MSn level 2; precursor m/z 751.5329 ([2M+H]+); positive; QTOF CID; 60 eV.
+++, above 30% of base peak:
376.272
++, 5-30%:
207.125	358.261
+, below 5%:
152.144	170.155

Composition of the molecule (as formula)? C20H33N5O2. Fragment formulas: 376.272 C20H34N5O2+; 358.261 C20H32N5O+; 207.125 C10H15N4O+. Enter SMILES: CC(C)c1nnc2n1CC(NC(=O)N1CC(C)(C)OC3(CCCC3)C1)CC2.
